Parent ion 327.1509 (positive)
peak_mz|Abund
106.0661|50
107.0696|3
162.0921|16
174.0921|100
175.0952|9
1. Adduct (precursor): [M+H]+
2. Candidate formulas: C19H19FN2O2 (+1.7 ppm), C22H18N2O (+5.2 ppm), C15H28Cl2O3 (+6.4 ppm), C15H25ClF2O3 (-7.4 ppm); 42 CHNOPSFCl formulas within 10 ppm
3. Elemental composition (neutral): C19H19FN2O2
4. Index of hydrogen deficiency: 11
5. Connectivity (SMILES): c1c(F)cccc1CC(=O)NCc1ccc(NC(=O)C2CC2)cc1
6. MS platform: Bruker timsTOF Pro 2
7. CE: 20 eV
8. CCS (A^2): 180.7
